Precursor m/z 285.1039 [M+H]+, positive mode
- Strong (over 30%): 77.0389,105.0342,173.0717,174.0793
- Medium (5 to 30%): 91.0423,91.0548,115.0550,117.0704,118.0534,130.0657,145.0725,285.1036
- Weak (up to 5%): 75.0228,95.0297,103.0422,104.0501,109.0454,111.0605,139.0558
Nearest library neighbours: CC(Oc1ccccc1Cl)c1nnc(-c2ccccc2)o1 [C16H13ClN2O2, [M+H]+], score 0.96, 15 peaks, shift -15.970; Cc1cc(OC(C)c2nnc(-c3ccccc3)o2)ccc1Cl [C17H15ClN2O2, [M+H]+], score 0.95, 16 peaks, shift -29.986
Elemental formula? C16H13FN2O2
Fragment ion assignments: 174.0793 C10H10N2O+; 139.0558 C8H8FO+; 109.0454 C7H6F+; 95.0297 C6H4F+; 91.0548 C7H7+; 77.0389 C6H5+
What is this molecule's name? 2-[1-(2-fluorophenoxy)ethyl]-5-phenyl-1,3,4-oxadiazole
Structure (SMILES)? o1c(-c2ccccc2)nnc1C(C)Oc1ccccc1F
MS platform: Bruker timsTOF Pro 2
Collision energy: 20/40/60 eV combined
CCS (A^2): 163.7
